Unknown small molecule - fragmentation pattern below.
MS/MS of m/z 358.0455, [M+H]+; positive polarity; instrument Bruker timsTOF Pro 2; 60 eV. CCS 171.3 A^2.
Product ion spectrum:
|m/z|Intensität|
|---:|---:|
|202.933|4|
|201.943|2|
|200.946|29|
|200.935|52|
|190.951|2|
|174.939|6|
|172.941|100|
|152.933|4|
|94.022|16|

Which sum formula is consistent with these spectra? C15H17BrFNO3. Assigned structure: O=C(O)CCC1CCCN(C(=O)c2ccc(Br)c(F)c2)C1.
